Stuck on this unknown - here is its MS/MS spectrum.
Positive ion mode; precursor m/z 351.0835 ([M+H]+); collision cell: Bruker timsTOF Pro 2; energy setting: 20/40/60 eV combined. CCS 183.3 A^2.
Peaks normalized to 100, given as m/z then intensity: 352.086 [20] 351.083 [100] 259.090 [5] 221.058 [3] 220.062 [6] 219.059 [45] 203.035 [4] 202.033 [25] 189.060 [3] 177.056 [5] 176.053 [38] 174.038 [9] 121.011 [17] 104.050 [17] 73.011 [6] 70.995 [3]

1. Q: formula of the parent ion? C16H19N2O3S2+
2. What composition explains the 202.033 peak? C11H8NOS+
3. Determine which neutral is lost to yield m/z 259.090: C2H4O2S
4. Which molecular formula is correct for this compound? C16H18N2O3S2
5. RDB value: 9
6. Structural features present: amide; benzene ring; thiazole
7. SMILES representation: Cc1nc(-c2ccccc2)sc1C(=O)NC1(C)CCS(=O)(=O)C1
8. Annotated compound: 4-methyl-N-(3-methyl-1,1-dioxo-1lambda6-thiolan-3-yl)-2-phenyl-1,3-thiazole-5-carboxamide
